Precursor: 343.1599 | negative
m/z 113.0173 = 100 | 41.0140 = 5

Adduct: [M-H]-
Candidate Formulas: C18H24N4OS (+0.3 ppm), C13H27F2N2O4P (-1.4 ppm), C10H28N6O3S2 (+2.2 ppm); 28 CHNOPSFCl formulas within 5 ppm
Formula: C18H24N4OS
Fragments: 113.0173 C4H5N2S-; 41.0140 CHN2-
Smiles: C1CN(CCc2ccccc2)CCC1NC(=O)Nc1ncc(C)s1
Instrument: Orbitrap ID-X
Collision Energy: 30% (normalized)
